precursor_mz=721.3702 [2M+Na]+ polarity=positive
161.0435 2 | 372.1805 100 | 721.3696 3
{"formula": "C20H23N5O", "groups": "urea; benzene ring; piperidine", "smiles": "Cn1cnc(CNC(=O)N2CCC(c3cccc4ccccc34)CC2)n1", "instrument": "Bruker timsTOF Pro 2", "collision_energy": "20/40/60 eV combined", "ccs": "268.8"}
